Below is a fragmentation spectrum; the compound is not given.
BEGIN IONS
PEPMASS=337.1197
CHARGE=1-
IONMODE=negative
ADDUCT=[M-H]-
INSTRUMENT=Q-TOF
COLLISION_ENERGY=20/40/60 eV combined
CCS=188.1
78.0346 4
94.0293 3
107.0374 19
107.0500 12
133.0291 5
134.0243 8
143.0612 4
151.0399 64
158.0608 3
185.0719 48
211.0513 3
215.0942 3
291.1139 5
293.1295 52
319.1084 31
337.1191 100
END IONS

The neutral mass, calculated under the [M-H]- assumption, is 337.1197 + 1.0073 = 338.1270 Da.
72 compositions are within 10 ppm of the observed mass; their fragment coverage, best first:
C19H18N2O4 +0.9 ppm, 100%
C12H18N8O2S -1.1 ppm, 100%
C13H19N6O3P +4.0 ppm, 100%
Parsimony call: C19H18N2O4 (+0.9 ppm, RDBE 12) beats C12H18N8O2S, which covers the fragments equally but needs more heteroatom kinds.
How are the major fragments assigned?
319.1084 C19H15N2O3-, loss of water (H2O)
293.1295 C18H17N2O2-, loss of carbon dioxide (CO2)
291.1139 C18H15N2O2-, loss of formic acid (or H2O + CO) (CH2O2)
185.0719 C11H9N2O-, loss of C8H8O3
151.0399 C8H7O3-, loss of C11H10N2O
134.0243 C7H4NO2-, loss of C12H13NO2
133.0291 C8H5O2-, loss of C11H12N2O2
107.0500 C7H7O-, loss of C12H10N2O3
107.0374 C6H5NO-, loss of C13H12NO3
Explained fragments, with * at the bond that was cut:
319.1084 *C(=O)C1CC=CCC1C(=O)Nc1ccc(Oc2ccncc2)cc1
293.1295 *C1CC=CCC1C(=O)Nc1ccc(Oc2ccncc2)cc1
291.1139 *C1CC=CCC1C(=O)Nc1ccc(Oc2ccncc2)cc1
185.0719 *Nc1ccc(Oc2ccncc2)cc1
Formula C19H18N2O4 - structure O=C(O)C1CC=CCC1C(=O)Nc1ccc(Oc2ccncc2)cc1.
Note: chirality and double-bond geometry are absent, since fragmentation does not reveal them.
